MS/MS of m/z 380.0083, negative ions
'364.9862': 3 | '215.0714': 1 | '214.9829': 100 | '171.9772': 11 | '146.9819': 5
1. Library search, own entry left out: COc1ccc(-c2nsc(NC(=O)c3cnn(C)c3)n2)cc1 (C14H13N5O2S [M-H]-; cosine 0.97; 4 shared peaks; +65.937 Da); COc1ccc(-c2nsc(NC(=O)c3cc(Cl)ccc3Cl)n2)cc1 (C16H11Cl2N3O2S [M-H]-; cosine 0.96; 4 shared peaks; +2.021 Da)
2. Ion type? [M-H]-
3. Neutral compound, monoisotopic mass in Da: 381.0150
4. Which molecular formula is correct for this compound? C16H10ClF2N3O2S
5. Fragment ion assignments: 171.9772 C7HClF2N-, 146.9819 C6H2ClF2-
6. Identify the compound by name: 2-chloro-4,5-difluoro-N-[3-(3-methoxyphenyl)-1,2,4-thiadiazol-5-yl]benzamide
7. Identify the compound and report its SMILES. COc1cccc(-c2nsc(NC(=O)c3cc(F)c(F)cc3Cl)n2)c1
8. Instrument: Bruker timsTOF Pro 2
9. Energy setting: 40 eV
10. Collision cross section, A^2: 185.6
